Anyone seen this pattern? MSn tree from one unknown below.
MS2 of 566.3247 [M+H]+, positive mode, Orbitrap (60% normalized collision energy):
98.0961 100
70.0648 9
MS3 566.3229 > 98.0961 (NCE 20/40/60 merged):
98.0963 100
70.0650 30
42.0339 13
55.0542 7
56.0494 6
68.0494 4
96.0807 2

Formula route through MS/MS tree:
C33H40N7O2+ -(C27H28N6O2)-> C6H12N+
Question: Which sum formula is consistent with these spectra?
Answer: C33H39N7O2
Question: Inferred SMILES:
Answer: C=CC(=O)N1CCN(c2nc(OCC3CCCN3C)nc3c2CCN(c2cccc4cccc(C)c24)C3)CC1CC#N
